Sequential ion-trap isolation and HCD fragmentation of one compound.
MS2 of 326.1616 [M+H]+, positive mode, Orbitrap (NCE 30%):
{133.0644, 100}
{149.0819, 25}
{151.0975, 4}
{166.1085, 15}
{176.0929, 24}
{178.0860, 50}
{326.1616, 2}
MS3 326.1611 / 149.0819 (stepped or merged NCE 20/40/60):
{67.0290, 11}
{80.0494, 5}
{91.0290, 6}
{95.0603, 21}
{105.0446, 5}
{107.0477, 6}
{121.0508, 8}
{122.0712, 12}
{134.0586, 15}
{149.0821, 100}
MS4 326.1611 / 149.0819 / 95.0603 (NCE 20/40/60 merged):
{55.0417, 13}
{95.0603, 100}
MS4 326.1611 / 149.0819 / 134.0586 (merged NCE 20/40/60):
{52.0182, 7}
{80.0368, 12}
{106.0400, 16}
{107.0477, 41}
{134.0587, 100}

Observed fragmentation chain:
C17H20N5O2+, minus C10H11NO2 gives C7H9N4+, minus C2H2N2 gives C5H7N2+
C17H20N5O2+, minus C10H11NO2 gives C7H9N4+, minus CH3 gives C6H6N4+
{"formula": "C17H19N5O2", "smiles": "CCc1nn(C)c2n[nH]c(NC(=O)C3CCc4cccc(O)c43)c12"}
